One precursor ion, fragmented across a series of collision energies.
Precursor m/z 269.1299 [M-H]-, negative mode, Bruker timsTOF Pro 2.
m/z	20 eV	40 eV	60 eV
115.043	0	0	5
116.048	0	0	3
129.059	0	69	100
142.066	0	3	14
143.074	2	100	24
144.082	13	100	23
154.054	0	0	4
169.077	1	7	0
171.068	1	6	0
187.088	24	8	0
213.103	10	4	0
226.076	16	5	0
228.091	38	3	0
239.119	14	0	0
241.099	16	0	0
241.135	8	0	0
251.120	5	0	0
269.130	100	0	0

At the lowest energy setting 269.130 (C16H17N2O2-) is the base peak; at the highest, 129.059 (C9H7N-) is.
Q: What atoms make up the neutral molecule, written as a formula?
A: C16H18N2O2
Q: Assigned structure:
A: CCc1cccc2[nH]c(C(=O)NC34COCC3C4)cc12
